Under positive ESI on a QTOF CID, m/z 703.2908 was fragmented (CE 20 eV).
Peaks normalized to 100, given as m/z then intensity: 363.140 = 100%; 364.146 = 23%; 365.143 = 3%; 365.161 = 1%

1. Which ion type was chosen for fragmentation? [2M+Na]+
2. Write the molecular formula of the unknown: C16H19F3N4O
